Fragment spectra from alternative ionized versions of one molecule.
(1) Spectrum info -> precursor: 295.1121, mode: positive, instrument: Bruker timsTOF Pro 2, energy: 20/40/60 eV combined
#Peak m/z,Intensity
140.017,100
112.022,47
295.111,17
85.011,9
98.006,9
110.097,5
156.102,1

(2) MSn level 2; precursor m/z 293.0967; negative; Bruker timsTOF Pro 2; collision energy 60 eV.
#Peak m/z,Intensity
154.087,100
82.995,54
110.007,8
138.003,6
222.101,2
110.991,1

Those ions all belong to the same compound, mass 294.1048 from 295.1121 as [M+H]+, 294.1040 from 293.0967 as [M-H]-.
formula: C14H18N2O3S
fragments: from the [M-H]- precursor, 154.087 C8H12NO2-; 138.003 C6H4NOS-; 110.007 C5H4NS-; 82.995 C4H3S-
smiles: O=C(O)C1C2CCCC2CN1C(=O)CCc1cscn1
name: 2-[3-(1,3-thiazol-4-yl)propanoyl]-octahydrocyclopenta[c]pyrrole-1-carboxylic acid
